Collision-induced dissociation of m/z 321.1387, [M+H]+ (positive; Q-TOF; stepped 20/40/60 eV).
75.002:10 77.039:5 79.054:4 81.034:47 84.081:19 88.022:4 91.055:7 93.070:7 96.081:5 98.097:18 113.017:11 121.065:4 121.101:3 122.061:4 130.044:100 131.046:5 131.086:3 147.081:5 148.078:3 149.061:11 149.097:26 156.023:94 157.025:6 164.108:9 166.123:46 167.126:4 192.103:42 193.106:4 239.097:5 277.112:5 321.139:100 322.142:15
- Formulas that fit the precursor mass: C10H23F2N2O5P (+0.5 ppm), C15H20N4O2S (+2.3 ppm), C12H18F6N2O (-2.8 ppm), C13H22FN2O4P (+4.1 ppm), C12H19ClF2N6 (-4.2 ppm); 50 CHNOPSFCl formulas within 10 ppm
- MolecularFormula: C15H20N4O2S
- List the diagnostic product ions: 84.081 = tetrahydropyridinium (piperidine type)
- Substructure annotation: urea, piperidine, furan
- Suggested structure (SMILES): CCc1nnc(NC(=O)N2CCC(C)CC2c2ccco2)s1
